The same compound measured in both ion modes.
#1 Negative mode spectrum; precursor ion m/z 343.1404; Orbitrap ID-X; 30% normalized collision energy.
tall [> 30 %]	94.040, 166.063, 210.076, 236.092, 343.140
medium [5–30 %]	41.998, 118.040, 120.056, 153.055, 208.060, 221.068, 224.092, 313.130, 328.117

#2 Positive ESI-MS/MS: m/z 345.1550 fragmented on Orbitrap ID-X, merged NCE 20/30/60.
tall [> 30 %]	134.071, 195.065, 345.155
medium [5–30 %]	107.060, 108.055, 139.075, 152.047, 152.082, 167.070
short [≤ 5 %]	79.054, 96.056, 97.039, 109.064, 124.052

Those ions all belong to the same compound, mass 344.1477 from 343.1404 as [M-H]-, 344.1477 from 345.1550 as [M+H]+.
FORMULA: C17H20N4O4
FRAGMENTS: from the [M-H]- precursor, 236.092 C12H14NO4-; 210.076 C10H12NO4-; 120.056 C6H6N3-; 94.040 C4H4N3-; 41.998 CNO-
SMILES: COc1cc(C(=O)NC2CN(c3cnccn3)C2)cc(OC)c1OC
